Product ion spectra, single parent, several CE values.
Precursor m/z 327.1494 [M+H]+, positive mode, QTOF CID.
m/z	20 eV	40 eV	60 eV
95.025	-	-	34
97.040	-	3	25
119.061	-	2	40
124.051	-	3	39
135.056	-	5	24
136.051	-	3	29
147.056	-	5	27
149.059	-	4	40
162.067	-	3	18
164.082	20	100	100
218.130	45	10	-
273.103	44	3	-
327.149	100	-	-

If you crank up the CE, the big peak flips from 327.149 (C14H23N4O3S+) to 164.082 (C8H10N3O+).
{"fragments": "273.103 C10H17N4O3S+, 218.130 C12H16N3O+, 164.082 C8H10N3O+, 162.067 C8H8N3O+, 147.056 C8H7N2O+, 136.051 C6H6N3O+, 135.056 C7H7N2O+, 124.051 C5H6N3O+", "formula": "C14H22N4O3S", "smiles": "S(=O)(=O)(NCC)C1CCN(c2nccnc2OC2CCC2)C1"}
